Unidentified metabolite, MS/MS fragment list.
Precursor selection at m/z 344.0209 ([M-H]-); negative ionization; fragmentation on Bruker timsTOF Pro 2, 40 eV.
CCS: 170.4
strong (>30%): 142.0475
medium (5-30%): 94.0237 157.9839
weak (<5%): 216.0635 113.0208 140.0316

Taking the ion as [M-H]-, the neutral mass is 344.0209 + 1.0073 = 345.0282 Da.
Taking C14H10F3NO4S from the 109 candidates at 10 ppm (-0.3 ppm error, RDBE 9).
Assigned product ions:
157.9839 C6H3FO2S-, loss of C8H6F2NO2
142.0475 C7H6F2N-, loss of C7H3FO4S
113.0208 C6H3F2-, loss of C8H6FNO4S
Give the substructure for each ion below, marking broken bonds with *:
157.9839 *c1ccc(F)c(S(*)(=O)=O)c1
142.0475 *N(C)c1ccc(F)c(F)c1
113.0208 *c1ccc(F)c(F)c1
The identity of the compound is CN(c1ccc(F)c(F)c1)S(=O)(=O)c1cc(C(=O)O)ccc1F, formula C14H10F3NO4S.
